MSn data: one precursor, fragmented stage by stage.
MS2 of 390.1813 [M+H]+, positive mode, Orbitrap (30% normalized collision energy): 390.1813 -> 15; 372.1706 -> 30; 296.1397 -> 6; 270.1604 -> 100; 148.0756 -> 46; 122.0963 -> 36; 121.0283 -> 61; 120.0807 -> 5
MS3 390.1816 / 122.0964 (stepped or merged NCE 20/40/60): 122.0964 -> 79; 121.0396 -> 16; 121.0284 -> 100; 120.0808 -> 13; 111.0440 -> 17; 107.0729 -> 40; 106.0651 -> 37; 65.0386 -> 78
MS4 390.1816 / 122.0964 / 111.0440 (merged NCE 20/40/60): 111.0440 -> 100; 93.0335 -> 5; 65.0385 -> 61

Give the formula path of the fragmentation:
C23H24N3O3+, minus C15H12N2O3 gives C8H12N+
Q: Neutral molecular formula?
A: C23H23N3O3
Q: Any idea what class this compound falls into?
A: Benzene and substituted derivatives / Anilides
Q: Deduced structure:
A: Cc1ccc(NC(=O)c2cccc(N(C)C)c2)cc1NC(=O)c1ccc(O)cc1
